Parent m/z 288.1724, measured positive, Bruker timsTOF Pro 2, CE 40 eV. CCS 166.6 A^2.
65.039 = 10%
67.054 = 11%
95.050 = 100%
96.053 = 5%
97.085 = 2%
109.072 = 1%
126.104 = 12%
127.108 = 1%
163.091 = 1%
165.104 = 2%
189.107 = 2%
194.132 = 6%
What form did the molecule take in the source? [M+H-H2O]+
Calculate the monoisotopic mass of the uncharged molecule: 305.1739
Assigned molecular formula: C16H23N3O3
Major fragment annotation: 126.104 C6H12N3+, 95.050 C6H7O+, 67.054 C5H7+, 65.039 C5H5+
Proposed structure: O=C(N1CCCC(c2noc(C3CC3)n2)C1)C1(O)CCCC1
